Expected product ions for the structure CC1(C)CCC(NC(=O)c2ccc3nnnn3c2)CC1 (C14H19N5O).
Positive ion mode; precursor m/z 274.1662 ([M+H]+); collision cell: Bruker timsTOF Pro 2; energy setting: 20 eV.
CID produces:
| m/e | norm. int. (%) | Annotation |
| ----- | ----- | ----- |
| 95.0608 | 74 |  |
| 107.0610 | 89 |  |
| 109.1016 | 100 | C8H13+ |
| 121.0402 | 52 |  |
| 136.0513 | 43 |  |
| 218.1658 | 37 |  |
| 246.1607 | 64 |  |
| 274.1675 | 66 | C14H20N5O+ |
Collision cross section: 177.1
